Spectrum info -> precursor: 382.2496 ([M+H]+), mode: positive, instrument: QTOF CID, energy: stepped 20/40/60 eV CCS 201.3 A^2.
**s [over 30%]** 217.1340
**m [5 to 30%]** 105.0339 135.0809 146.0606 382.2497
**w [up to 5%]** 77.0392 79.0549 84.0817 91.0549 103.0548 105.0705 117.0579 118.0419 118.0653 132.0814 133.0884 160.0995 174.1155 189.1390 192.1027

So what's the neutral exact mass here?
381.2416
Formula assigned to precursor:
C23H32N3O2+
Identify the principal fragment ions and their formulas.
217.1340 C13H17N2O+; 146.0606 C9H8NO+; 135.0809 C9H11O+; 105.0705 C8H9+; 105.0339 C7H5O+
What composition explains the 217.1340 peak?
C13H17N2O+
Name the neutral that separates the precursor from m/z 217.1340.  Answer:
C10H15NO
Do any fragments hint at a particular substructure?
105.0339 = benzoyl, 77.0392 = phenyl
Based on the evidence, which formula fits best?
C23H31N3O2
Compute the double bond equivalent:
10
Which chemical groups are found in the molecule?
amide, methoxy, tertiary amine, aniline nitrogen, benzene ring, piperazine
What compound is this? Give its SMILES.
CCN1CCN(c2ccc(C(=O)N(C)CCc3ccccc3OC)cc2)CC1
